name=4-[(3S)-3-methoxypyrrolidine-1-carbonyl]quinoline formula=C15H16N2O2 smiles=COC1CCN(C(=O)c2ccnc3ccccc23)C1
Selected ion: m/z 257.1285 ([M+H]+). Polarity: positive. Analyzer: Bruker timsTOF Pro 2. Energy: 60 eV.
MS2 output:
(77.0392,174) [C6H5+] (101.0392,49) (102.0468,184) (103.0530,228)
(115.0545,27) (128.0502,204) [C9H6N+] (129.0578,999) [C9H7N+] (130.0654,829) [C9H8N+]
(143.0732,58) (144.0807,69) (154.0658,36) (156.0712,31)
(157.0768,27) [C10H9N2+] (169.0772,47) [C11H9N2+]
CCS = 160.4
